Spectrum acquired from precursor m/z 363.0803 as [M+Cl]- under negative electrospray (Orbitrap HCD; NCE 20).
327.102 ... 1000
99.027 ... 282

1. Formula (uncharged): C15H16N6OS
2. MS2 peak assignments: 327.102 C15H15N6OS-
3. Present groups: amide; thiophene; pyrazole; pyrimidine
4. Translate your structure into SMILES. Cc1cc(C(=O)NC2CN(c3ncnc4ccsc34)C2)n(C)n1
